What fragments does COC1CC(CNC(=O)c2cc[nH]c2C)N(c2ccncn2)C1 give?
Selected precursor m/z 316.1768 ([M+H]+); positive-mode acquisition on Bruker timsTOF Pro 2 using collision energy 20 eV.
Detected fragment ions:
108.045 20
192.113 8
209.140 100
235.119 4
316.177 62
Ion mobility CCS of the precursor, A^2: 179.4
